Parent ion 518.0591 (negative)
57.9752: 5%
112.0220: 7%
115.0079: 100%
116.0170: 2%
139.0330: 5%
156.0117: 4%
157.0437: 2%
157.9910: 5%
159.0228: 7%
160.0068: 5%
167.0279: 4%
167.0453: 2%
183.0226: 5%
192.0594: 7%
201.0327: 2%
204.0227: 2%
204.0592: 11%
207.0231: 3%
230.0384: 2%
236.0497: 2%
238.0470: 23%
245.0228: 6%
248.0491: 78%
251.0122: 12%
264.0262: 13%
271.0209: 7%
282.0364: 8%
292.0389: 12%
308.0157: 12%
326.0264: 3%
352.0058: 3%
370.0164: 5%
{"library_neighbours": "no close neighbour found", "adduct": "[M-H]-", "neutral_mass": "519.0665", "formula": "C16H21N7O7S3", "class": "Beta lactams", "name": "Cefminox", "smiles": "COC1(NC(=O)CSCC(N)C(=O)O)C(=O)N2C(C(=O)O)=C(CSc3nnnn3C)CSC21", "instrument": "Orbitrap ID-X", "collision_energy": "NCE 20"}
